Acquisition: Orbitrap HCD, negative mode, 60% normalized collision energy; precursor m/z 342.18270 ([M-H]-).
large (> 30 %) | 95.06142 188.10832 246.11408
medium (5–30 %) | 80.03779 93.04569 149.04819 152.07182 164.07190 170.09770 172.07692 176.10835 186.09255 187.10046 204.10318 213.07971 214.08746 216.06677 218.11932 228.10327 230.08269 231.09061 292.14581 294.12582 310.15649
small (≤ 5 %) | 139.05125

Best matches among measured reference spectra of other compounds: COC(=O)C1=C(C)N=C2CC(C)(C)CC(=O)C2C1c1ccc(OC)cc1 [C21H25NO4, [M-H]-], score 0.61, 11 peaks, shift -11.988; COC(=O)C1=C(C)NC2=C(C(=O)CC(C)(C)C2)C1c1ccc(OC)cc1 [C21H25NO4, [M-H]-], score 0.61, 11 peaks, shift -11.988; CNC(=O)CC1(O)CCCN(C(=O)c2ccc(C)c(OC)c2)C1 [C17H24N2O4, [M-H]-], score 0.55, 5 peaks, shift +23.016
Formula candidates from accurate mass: C19H25N3O3 (+1.1 ppm), C12H31ClN5O2P (-1.2 ppm), C13H31Cl2N5O (-1.7 ppm), C17H27F2N3S (+1.8 ppm), C14H26ClN7O (+3.6 ppm); 20 CHNOPSFCl formulas within 5 ppm
State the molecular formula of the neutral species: C19H25N3O3
State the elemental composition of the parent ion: C19H24N3O3-
Exercise: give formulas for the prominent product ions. 246.11408 C14H16NO3-; 230.08269 C13H12NO3-; 188.10832 C12H14NO-; 187.10046 C12H13NO-; 95.06142 C5H7N2-
Which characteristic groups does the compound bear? ester; ketone; methoxy; pyrazole
Proposed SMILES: COC(=O)C1=C(C)NC2=C(C(=O)CC(C)(C)C2)C1c1cnn(C)c1C
